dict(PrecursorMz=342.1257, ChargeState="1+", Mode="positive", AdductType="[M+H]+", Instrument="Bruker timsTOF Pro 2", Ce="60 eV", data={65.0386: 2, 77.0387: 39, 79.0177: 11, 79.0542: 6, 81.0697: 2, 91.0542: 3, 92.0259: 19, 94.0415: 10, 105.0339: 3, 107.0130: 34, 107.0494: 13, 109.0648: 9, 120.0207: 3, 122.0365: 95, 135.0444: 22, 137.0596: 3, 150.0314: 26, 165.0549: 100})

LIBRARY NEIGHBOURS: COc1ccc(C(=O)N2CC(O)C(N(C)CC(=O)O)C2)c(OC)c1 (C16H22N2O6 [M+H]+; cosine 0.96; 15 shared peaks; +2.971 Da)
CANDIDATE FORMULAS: C18H16FN3O3 (+2.5 ppm), C12H17FN7O2P (+5.5 ppm), C16H15F4N3O (+9.7 ppm); 64 CHNOPSFCl formulas within 10 ppm
FORMULA: C18H16FN3O3
FRAGMENTS: 165.0549 C9H9O3+, 135.0444 C8H7O2+, 109.0648 C7H9O+, 107.0494 C7H7O+, 105.0339 C7H5O+, 91.0542 C7H7+, 79.0542 C6H7+, 77.0387 C6H5+
GROUPS: amide, methoxy, benzene ring, pyrazole, aryl fluoride
SMILES: COc1ccc(C(=O)Nc2cnn(-c3ccccc3F)c2)c(OC)c1
